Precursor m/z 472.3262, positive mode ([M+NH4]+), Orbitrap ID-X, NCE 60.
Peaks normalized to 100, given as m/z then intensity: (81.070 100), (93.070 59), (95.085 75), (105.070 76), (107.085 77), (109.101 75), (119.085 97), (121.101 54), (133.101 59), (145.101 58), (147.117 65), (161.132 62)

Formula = C25H42O7
Class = Prenol lipids / Diterpenoids
Smiles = C=C1C(OC2OCC(O)C(O)C2O)CC2C(C)(C)C(O)CCC2(C)C1CCC(C)=CCO
